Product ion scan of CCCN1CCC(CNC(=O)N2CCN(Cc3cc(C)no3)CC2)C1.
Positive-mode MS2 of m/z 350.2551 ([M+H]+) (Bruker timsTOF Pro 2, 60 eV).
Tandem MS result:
strong (>30%): 82.066 [C5H8N+] 124.113 [C8H14N+] 127.087 [C6H11N2O+] 169.134 [C9H17N2O+]
medium (5-30%): 84.081 [C5H10N+] 96.045 [C5H6NO+] 125.072 [C6H9N2O+] 126.128 [C8H16N+]
weak (<5%): 85.077 [C4H9N2+] 98.097 [C6H12N+] 167.119 [C9H15N2O+]
CCS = 178.6
